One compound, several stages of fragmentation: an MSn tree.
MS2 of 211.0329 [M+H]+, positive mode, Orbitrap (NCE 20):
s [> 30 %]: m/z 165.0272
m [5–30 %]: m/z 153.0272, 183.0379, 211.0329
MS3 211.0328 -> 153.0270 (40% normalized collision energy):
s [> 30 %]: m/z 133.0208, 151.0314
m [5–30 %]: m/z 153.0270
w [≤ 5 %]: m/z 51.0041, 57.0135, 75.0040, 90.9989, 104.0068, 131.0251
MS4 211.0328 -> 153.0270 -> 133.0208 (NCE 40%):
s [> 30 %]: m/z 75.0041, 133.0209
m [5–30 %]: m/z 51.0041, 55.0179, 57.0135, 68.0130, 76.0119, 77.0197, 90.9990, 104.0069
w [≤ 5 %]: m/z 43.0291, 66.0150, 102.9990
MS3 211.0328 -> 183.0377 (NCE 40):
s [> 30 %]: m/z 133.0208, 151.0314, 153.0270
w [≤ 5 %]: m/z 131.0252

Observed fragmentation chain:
C6H6F3N2O3+ -(C2H2O2)-> C4H4F3N2O+ -(FH)-> C4H3F2N2O+
C6H6F3N2O3+ -(CO)-> C5H6F3N2O2+
Deduce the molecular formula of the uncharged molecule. C6H5F3N2O3. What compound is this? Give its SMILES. O=C(O)CN1N=C(C(F)(F)F)CC1=O.
